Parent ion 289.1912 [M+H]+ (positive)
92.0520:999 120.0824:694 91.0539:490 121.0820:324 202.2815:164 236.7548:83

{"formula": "C17H24N2O2", "fragments": "120.0824 C8H10N+, 91.0539 C7H7+", "name": "[1-(2-cyclopropylpyridine-3-carbonyl)-3-propylpyrrolidin-3-yl]methanol", "smiles": "C1CC1c1ncccc1C(=O)N1CCC(CO)(CCC)C1", "instrument": "Bruker timsTOF Pro 2", "collision_energy": "60 eV"}
